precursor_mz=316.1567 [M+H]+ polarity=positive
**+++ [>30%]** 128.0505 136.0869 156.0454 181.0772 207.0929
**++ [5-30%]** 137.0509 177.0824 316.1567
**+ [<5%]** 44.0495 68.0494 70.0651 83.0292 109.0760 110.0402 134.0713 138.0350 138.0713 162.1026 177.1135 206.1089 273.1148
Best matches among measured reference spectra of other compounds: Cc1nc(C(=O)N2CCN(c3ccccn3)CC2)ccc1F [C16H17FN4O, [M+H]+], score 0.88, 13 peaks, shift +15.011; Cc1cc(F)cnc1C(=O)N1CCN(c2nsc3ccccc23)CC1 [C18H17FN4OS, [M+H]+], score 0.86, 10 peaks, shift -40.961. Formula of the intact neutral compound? C16H18FN5O. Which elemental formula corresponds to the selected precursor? C16H19FN5O+. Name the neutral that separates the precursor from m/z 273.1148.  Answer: C2H5N. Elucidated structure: Cc1cnc(C(=O)N2CCN(c3ncncc3C)CC2)c(F)c1. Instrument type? Orbitrap ID-X. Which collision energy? NCE 45%.
